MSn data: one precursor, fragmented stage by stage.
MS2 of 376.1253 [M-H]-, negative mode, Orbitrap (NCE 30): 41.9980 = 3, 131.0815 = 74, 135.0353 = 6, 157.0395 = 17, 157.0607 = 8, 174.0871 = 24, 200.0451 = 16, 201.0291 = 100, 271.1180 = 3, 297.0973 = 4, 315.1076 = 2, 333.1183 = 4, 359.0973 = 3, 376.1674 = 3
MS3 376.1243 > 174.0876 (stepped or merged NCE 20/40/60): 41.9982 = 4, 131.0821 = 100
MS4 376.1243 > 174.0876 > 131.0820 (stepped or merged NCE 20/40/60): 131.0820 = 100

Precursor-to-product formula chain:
C16H18N5O6- -(C10H6N2O3)-> C6H12N3O3- -(CHNO)-> C5H11N2O2-
Q: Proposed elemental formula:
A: C16H19N5O6
Q: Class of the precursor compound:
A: Organic acids and derivatives / Carboxylic acids and derivatives
Q: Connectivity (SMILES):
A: NC(=O)NCCCC(NC(=O)Cn1c(=O)[nH]c2ccccc2c1=O)C(=O)O
